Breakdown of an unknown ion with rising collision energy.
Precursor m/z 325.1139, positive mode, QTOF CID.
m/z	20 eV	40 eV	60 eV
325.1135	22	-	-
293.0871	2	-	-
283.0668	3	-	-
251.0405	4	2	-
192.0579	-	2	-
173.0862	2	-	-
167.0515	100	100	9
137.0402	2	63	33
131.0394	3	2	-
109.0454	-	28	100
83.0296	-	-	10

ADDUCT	[M+H]+
FRAGMENTS	137.0402 C8H6FO+; 109.0454 C7H6F+
FORMULA	C14H17FN4O2S
SMILES	COC(=O)c1cc(F)ccc1CSc1nnc(N)n1C(C)C
